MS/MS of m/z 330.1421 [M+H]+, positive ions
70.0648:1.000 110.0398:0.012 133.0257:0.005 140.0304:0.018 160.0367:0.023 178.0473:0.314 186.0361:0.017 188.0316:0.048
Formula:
C15H18F3N3O2
Molecular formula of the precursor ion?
C15H19F3N3O2+
Connectivity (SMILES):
CN(C)C(=O)C1CCCN1C(=O)Cc1cccc(C(F)(F)F)n1
MS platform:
Orbitrap ID-X
Which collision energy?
NCE 60
